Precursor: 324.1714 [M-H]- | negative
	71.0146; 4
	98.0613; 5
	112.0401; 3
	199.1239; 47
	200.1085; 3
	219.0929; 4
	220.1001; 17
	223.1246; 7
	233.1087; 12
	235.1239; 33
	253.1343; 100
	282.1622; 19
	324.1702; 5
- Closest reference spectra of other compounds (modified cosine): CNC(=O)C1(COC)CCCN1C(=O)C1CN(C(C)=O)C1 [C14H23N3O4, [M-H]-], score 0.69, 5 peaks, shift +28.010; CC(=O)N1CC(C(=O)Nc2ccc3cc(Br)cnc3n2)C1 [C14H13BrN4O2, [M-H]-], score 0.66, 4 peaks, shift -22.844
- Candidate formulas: C19H23N3O2 (-1.1 ppm), C14H26F3N3S (-3.9 ppm), C13H29Cl2N5 (-4.1 ppm), C13H28ClN3O4 (+5.7 ppm), C17H28NO3P (-6.2 ppm); 27 CHNOPSFCl formulas within 10 ppm
- What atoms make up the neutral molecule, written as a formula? C19H23N3O2
- Major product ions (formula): 253.1343 C16H17N2O-, 235.1239 C16H15N2-, 199.1239 C13H15N2-
- What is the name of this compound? 1-acetyl-N-[2-methyl-3-(propan-2-yl)quinolin-4-yl]azetidine-3-carboxamide
- Structure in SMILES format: CC(=O)N1CC(C(=O)Nc2c(C(C)C)c(C)nc3ccccc23)C1
- Instrument: Bruker timsTOF Pro 2
- Which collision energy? 40 eV
- CCS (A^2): 193.4
